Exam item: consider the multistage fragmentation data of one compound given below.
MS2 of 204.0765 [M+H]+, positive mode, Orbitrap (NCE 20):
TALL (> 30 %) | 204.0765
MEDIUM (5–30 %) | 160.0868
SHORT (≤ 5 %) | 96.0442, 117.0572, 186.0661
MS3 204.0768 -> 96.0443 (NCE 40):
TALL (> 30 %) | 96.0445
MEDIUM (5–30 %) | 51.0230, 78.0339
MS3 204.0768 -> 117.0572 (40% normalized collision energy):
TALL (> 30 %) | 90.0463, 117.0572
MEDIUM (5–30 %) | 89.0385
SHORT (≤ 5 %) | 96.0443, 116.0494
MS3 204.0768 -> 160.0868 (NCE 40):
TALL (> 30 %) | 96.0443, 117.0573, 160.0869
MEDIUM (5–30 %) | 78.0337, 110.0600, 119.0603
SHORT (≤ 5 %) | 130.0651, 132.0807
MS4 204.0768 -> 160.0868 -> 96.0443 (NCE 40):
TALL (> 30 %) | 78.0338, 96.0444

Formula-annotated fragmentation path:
C10H10N3O2+ -(CO2)-> C9H10N3+
Formula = C10H9N3O2
Smiles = Cc1c(C(=O)O)cnn1-c1ccccn1
